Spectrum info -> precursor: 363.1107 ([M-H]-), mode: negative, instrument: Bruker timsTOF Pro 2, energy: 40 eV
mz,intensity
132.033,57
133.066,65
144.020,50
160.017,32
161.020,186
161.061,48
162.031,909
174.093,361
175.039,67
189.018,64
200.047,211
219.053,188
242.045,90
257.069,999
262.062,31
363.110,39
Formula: C19H16N4O4
Smiles: CC(c1cc2ccccc2o1)N(C)C(=O)c1n[nH]c2ccc([N+](=O)[O-])cc12
